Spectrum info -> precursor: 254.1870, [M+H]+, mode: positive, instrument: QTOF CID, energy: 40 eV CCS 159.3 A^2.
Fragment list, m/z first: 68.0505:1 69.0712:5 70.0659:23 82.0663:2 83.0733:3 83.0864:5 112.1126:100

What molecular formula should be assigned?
C13H23N3O2
Connectivity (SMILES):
CC1CCNC(C)C1NCCN1C(=O)CCC1=O
Structure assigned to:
1-{2-[(2,4-dimethylpiperidin-3-yl)amino]ethyl}pyrrolidine-2,5-dione
